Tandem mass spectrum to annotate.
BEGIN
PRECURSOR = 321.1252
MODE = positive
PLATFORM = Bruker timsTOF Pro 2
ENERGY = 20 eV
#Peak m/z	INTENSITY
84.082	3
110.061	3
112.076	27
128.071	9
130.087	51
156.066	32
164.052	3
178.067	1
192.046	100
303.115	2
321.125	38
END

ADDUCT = [M+H]+
FORMULA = C16H17FN2O4
SMILES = COc1ccc(F)c2[nH]c(C(=O)N3CCC(C(=O)O)CC3)cc12
